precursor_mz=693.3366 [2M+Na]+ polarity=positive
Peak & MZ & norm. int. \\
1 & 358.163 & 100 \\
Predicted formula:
C18H25NO5
How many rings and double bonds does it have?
7
Which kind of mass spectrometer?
Bruker timsTOF Pro 2
Which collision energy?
stepped 20/40/60 eV
Collision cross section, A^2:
260.9
